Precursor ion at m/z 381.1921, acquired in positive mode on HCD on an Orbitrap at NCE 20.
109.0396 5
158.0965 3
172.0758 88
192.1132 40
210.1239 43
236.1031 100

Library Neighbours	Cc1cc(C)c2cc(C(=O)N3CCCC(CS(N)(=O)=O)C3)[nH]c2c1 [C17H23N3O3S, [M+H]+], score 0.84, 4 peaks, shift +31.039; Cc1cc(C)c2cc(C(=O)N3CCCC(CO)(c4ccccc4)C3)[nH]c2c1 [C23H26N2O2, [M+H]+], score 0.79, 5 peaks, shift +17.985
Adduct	[M+H]+
Neutral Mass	380.1848
Formula	C21H24N4O3
Fragments	236.1031 C11H14N3O3+, 210.1239 C10H16N3O2+, 192.1132 C10H14N3O+, 172.0758 C11H10NO+, 109.0396 C5H5N2O+
Smiles	Cc1cc(C)c2cc(C(=O)N3CCC(n4ncc(C(=O)O)c4C)CC3)[nH]c2c1
